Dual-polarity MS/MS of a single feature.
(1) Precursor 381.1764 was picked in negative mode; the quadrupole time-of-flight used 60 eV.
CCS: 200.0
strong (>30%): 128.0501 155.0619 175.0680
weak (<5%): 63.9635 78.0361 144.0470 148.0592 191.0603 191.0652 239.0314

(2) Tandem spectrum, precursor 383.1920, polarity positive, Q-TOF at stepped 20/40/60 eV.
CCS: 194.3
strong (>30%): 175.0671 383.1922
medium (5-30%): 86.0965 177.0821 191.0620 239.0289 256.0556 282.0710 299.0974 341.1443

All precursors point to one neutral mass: 382.1837 from 381.1764 as [M-H]-, 382.1847 from 383.1920 as [M+H]+.
- Formula: C18H27FN4O2S
- Annotate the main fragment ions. from the [M+H]+ precursor, 341.1443 C15H22FN4O2S+, 299.0974 C12H16FN4O2S+, 282.0710 C12H13FN3O2S+, 177.0821 C10H10FN2+, 175.0671 C10H8FN2+
- Structure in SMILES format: Cc1cnn(-c2ccc(S(=O)(=O)NCCN(C(C)C)C(C)C)cc2F)c1
